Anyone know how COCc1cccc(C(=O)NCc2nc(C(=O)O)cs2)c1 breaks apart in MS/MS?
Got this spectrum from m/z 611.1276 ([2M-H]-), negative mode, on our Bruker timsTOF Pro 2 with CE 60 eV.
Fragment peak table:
large, above 30% of base peak: 188.0718 220.0445
medium, 5-30%: 71.9916 112.0094 233.0754 [C12H13N2OS-]
small, below 5%: 70.9842 97.9945 111.0022 [C4H3N2S-] 160.0227 164.0724 [C9H10NO2-] 229.0451 [C12H9N2OS-]
